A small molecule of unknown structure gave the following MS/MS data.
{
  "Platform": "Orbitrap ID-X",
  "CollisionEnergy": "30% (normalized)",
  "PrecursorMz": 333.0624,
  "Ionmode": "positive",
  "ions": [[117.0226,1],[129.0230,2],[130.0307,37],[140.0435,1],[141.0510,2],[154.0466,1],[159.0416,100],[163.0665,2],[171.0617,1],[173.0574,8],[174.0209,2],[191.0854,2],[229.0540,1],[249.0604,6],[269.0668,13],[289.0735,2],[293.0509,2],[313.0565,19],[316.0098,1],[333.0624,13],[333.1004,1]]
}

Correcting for [M+H]+, the parent compound comes out at 333.0624 - 1.0073 = 332.0551 Da.
Elemental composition C12H11F3N4O2S (-1.1 ppm, RDBE 8), picked from 47 formulas within 5 ppm.
Subformula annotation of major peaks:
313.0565 C12H11F2N4O2S+, loss of hydrogen fluoride (FH)
269.0668 C11H11F2N4S+, loss of CHFO2
249.0604 C11H10FN4S+, loss of CH2F2O2
159.0416 C8H6F3+, loss of C4H6N4O2S
Proposed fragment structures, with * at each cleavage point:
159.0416 *Cc1cccc(C(F)(F)F)c1
Note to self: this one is C(=O)(Nc1nc(SCc2cccc(C(F)(F)F)c2)n[nH]1)OC, C12H11F3N4O2S.
